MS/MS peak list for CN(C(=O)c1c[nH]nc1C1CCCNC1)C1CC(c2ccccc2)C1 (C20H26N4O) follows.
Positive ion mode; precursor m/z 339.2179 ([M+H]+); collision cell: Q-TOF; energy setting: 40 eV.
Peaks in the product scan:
178.0977,100.0 (C9H12N3O+); 133.0761,33.3 (C8H9N2+); 131.0856,18.1 (C10H11+)
149.0712,14.7 (C8H9N2O+); 150.1029,11.7 (C8H12N3+); 161.0710,10.9 (C9H9N2O+)
150.0671,10.4 (C7H8N3O+); 160.0871,9.0 (C9H10N3+)
